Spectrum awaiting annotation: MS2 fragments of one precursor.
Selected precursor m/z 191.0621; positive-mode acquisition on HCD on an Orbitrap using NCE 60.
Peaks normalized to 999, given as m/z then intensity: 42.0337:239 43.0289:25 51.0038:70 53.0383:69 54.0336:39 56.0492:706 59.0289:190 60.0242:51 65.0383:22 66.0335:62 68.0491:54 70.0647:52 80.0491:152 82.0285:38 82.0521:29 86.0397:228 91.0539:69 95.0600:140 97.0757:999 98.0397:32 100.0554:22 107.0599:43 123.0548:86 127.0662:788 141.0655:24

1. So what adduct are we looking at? [M+H]+
2. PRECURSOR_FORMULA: C7H9F2N2O2+
3. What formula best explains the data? C7H8F2N2O2
4. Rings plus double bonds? 4
5. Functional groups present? carboxylic acid; pyrazole
6. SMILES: Cc1nn(C)c(C(F)F)c1C(=O)O
7. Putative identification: 5-(difluoromethyl)-1,3-dimethyl-1H-pyrazole-4-carboxylic acid
